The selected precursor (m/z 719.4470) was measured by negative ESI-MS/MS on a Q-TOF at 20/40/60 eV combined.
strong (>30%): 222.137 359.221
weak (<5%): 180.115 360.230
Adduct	[2M-H]-
Neutral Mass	360.2274
Formula	C18H28N6O2
Smiles	CN(Cc1cc(=O)[nH]c(N)n1)C1CCN(C(=O)NC(C2CC2)C2CC2)C1
